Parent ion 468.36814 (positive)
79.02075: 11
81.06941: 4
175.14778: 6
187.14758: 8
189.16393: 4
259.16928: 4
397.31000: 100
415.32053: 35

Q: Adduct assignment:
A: [M+NH4]+
Q: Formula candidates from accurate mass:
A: C25H48F2O2S (0.0 ppm), C27H46O5 (-0.5 ppm), C23H42F4N4 (-0.5 ppm), C21H47N4O4P (+1.8 ppm), C24H47FO6 (-3.0 ppm); 16 CHNOPSFCl formulas within 5 ppm
Q: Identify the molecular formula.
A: C27H46O5
Q: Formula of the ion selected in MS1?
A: C27H50NO5+
Q: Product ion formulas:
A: 415.32053 C27H43O3+, 397.31000 C27H41O2+, 187.14758 C14H19+
Q: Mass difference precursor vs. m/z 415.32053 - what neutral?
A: H7NO2
Q: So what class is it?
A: Steroids and steroid derivatives / Bile acids, alcohols and derivatives
Q: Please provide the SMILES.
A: C1CC(C(C)CC(C)C(=O)O)C2(C)C(O)CC3C(C(O)C(CC)C4CC(O)CCC43C)C12
Q: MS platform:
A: Orbitrap ID-X
Q: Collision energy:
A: NCE 20
